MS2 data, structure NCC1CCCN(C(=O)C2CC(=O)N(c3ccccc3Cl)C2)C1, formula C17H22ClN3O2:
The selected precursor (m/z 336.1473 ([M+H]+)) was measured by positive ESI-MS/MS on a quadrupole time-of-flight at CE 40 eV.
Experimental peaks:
mz[140.0271]=100 mz[197.1294]=21 mz[98.0972]=11 mz[194.0377]=9 mz[169.1346]=5 mz[96.0815]=4 mz[128.0717]=4 mz[152.1080]=4
mz[179.1187]=3
CCS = 177.4
